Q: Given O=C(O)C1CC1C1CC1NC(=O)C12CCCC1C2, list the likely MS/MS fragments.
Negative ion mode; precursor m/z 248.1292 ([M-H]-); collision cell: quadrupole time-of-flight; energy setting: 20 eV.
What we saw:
124.0772 27
150.0931 12
176.1083 43
177.1279 2
204.1395 100
230.1188 13
248.1302 75
CCS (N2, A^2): 161.1
